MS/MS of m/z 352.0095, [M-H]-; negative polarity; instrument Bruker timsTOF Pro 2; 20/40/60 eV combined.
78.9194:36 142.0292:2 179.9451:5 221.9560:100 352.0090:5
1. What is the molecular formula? C17H12BrN3O
2. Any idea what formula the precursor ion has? C17H11BrN3O-
3. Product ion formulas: 221.9560 C9H5BrNO-, 78.9194 Br-
4. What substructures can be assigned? aniline nitrogen, nitrile, benzene ring, aryl bromide
5. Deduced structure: o1c(-c2cccc(Br)c2)cnc1CNc1ccc(C#N)cc1
